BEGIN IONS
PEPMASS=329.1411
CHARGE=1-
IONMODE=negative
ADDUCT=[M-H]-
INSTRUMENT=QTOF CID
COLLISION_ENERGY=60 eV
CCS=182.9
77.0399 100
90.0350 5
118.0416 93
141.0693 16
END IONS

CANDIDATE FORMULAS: C20H18N4O (+1.0 ppm), C19H23ClN2O (-4.6 ppm), C12H22F4N4S (-5.3 ppm), C13H27FO6S (-8.7 ppm); 49 CHNOPSFCl formulas within 10 ppm
FORMULA: C20H18N4O
PRECURSOR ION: C20H17N4O-
GROUPS: amide; benzene ring
SMILES: O=C(Cn1nnc2ccccc21)NCCc1cccc2ccccc12
